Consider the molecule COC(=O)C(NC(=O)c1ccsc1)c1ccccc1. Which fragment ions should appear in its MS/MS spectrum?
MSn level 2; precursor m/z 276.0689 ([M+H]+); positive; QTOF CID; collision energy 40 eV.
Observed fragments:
  x=82.9950 y=0.086 C4H3S+
  x=91.0546 y=0.026 C7H7+
  x=110.9904 y=1.000 C5H3OS+
  x=121.0651 y=0.106 C8H9O+
